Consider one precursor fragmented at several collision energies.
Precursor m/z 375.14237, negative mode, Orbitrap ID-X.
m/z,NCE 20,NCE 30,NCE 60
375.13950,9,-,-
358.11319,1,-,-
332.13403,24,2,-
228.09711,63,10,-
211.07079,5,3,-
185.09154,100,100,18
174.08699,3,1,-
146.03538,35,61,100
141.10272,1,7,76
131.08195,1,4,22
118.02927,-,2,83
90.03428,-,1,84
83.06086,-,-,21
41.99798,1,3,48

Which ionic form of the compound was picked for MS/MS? [M-H]-
Main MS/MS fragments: 146.03538 C7H4N3O-, 141.10272 C7H13N2O-, 131.08195 C5H11N2O2-, 83.06086 C4H7N2-, 41.99798 CNO-
Based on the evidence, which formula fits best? C16H20N6O5
Proposed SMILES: NC(=O)NCCCC(NC(=O)CCn1nnc2ccccc2c1=O)C(=O)O
